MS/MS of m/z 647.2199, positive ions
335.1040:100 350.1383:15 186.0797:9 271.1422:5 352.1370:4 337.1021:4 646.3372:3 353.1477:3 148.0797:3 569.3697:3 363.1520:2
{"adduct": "[2M+Na]+", "formula": "C14H20N2O4S", "rdbe": "6", "smiles": "Cc1ccc2c(c1)OCCN2S(=O)(=O)C(C)C(=O)N(C)C", "instrument": "Bruker timsTOF Pro 2", "collision_energy": "stepped 20/40/60 eV", "ccs": "243.4"}
